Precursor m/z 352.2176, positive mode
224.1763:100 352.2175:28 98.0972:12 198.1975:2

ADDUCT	[M+H]+
NEUTRAL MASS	351.2093
FORMULA	C17H29N5OS
FRAGMENTS	224.1763 C12H22N3O+, 98.0972 C6H12N+
SMILES	CN1CCC(N2CCC(NC(=O)NCCc3nccs3)CC2)CC1
INSTRUMENT	Bruker timsTOF Pro 2
COLLISION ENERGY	20 eV
CCS	188.7
